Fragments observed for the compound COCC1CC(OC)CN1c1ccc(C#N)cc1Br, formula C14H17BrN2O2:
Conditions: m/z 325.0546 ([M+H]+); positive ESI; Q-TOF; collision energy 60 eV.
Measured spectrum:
(207.951) 162
(206.956) 155
(183.092) 107
(181.077) 487
(179.946) 315
(179.061) 98
(169.077) 235
(167.060) 76
(155.062) 497
(142.053) 999
(140.050) 166
(129.045) 355
(115.042) 417
(102.034) 136
(101.026) 94
(100.018) 269
